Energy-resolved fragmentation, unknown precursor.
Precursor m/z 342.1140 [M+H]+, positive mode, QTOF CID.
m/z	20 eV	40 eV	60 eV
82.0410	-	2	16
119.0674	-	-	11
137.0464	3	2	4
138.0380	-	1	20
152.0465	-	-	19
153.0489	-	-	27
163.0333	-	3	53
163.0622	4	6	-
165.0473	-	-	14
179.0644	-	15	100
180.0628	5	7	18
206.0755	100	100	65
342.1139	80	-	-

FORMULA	C15H15N7OS
SMILES	Cc1sc2ncnc(NC(C)c3nnc4c(=O)[nH]ccn34)c2c1C
NAME	3-[1-({5,6-dimethylthieno[2,3-d]pyrimidin-4-yl}amino)ethyl]-7H,8H-[1,2,4]triazolo[4,3-a]pyrazin-8-one
